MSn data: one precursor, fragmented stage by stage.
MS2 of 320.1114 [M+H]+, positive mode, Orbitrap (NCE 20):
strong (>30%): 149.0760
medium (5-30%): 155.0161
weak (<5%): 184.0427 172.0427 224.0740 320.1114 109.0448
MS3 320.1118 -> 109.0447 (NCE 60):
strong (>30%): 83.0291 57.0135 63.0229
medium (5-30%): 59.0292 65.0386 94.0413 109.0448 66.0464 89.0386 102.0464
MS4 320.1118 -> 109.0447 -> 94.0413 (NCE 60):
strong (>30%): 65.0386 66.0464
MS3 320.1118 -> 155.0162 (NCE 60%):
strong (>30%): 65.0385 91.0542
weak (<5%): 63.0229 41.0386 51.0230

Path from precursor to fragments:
C17H19FNO2S+ -(C10H13NO2S)-> C7H6F+
C17H19FNO2S+ -(C10H12FN)-> C7H7O2S+
- Proposed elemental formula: C17H18FNO2S
- Predicted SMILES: Cc1ccc(S(=O)(=O)N2CCCC2c2ccc(F)cc2)cc1
- Name: Ro 67-7476
